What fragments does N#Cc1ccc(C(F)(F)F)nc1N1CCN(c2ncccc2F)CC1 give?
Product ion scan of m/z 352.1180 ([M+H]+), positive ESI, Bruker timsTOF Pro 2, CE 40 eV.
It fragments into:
Strong, >30% at m/z 214.059 [C9H7F3N3+] 194.053 [C9H6F2N3+] 139.067 [C7H8FN2+].
Medium, 5-30% at m/z 174.046 [C9H5FN3+] 144.056 [C8H6N3+] 119.061 [C7H7N2+] 112.056.
Weak, <5% at m/z 173.032 [C7H4F3N2+] 167.042 [C8H5F2N2+] 165.082 [C9H10FN2+] 113.052 [C5H6FN2+] 96.025 [C5H3FN+].
Collision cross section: 173.8
